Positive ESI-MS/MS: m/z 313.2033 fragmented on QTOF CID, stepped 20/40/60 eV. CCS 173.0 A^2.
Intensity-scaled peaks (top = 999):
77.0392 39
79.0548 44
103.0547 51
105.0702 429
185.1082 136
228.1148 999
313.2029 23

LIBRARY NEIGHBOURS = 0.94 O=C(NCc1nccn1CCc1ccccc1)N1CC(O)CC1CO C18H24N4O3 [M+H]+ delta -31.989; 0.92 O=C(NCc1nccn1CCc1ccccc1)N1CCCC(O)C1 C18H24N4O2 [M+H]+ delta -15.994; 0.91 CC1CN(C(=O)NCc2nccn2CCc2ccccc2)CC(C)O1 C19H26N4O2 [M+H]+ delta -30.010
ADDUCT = [M+H]+
NEUTRAL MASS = 312.1950
FORMULA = C18H24N4O
SMILES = O=C(NCc1nccn1CCc1ccccc1)N(C)C1CCC1
